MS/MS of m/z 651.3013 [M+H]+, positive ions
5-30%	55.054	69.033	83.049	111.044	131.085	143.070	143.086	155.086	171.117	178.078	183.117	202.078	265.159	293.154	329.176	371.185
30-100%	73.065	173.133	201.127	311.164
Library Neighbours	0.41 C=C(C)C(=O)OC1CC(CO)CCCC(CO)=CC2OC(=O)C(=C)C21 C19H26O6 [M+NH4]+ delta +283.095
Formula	C33H46O13
Class	Organic acids and derivatives > Carboxylic acids and derivatives > Pentacarboxylic acids and derivatives
Np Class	Terpenoids > Diterpenoids > Colensane and Clerodane diterpenoids
Name	Clerodendrin b acetate
Smiles	CCC(C)(OC(C)=O)C(=O)OC1C(OC(C)=O)CC2C(C)(C3CC4C=COC4O3)C(C)CC(OC(C)=O)C2(COC(C)=O)C12CO2
Instrument	Orbitrap ID-X, MSn scans merged into one pseudo-MS2
Collision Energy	merged NCE 20/30/40/60
